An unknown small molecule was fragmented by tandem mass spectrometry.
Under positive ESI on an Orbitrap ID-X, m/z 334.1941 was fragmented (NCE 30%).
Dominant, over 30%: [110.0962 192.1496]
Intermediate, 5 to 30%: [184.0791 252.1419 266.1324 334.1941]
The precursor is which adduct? [M+H]+. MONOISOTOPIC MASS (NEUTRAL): 333.1875. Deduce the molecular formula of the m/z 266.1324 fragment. C13H20N3OS+. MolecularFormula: C18H27N3OS. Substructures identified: amide, thioether, piperidine, pyrrolidine, pyrazole. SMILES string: Cc1cnn(C2CC3CCC(C2)N3C(=O)CSC2CCCC2)c1.
